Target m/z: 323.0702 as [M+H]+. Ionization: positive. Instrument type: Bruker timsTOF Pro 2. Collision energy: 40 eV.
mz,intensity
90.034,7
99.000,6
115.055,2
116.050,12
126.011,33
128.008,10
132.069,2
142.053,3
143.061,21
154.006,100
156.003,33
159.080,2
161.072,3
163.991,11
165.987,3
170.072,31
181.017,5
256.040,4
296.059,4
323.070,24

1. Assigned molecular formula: C17H11ClN4O
2. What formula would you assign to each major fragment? 181.017 C8H6ClN2O+, 163.991 C8H3ClNO+, 143.061 C9H7N2+
3. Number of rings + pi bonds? 14
4. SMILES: Clc1ccc2c(Oc3ccc(-n4cccn4)cc3)ncnc2c1
